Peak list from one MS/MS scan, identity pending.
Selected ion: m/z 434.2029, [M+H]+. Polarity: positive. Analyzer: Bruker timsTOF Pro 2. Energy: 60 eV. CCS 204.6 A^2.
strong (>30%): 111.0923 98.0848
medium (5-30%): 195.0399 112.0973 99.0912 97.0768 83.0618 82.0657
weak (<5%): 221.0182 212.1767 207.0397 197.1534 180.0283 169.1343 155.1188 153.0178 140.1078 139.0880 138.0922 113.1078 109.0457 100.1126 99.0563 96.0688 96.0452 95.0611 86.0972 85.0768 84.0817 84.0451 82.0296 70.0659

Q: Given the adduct [M+H]+, what is the neutral mass? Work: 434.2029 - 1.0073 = 433.1956 Da.
Of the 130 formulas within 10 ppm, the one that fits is C21H28FN5O2S (+2.0 ppm, RDBE 10).
Diagnostic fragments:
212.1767 C11H22N3O+, loss of C10H7FN2OS
207.0397 C10H8FN2S+, loss of C11H21N3O2
195.0399 C9H8FN2S+, loss of C12H21N3O2
111.0923 C6H11N2+, loss of C15H18FN3O2S
98.0848 C5H10N2+, loss of C16H19FN3O2S
97.0768 C5H9N2+, loss of C16H20FN3O2S
86.0972 C5H12N+, loss of C16H17FN4O2S
83.0618 C4H7N2+, loss of C17H22FN3O2S
82.0657 C5H8N+, loss of C16H21FN4O2S
Proposed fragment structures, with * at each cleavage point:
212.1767 *CN1CCN(CC(=O)NCC(C)C)CC1
195.0399 *Nc1nc(-c2ccc(F)cc2)cs1
111.0923 *CN1CCN(C*)CC1
83.0618 *N1CCN(*)CC1
These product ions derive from c1cc(-c2csc(NC(=O)CN3CCN(CC(=O)NCC(C)C)CC3)n2)ccc1F, molecular formula C21H28FN5O2S.
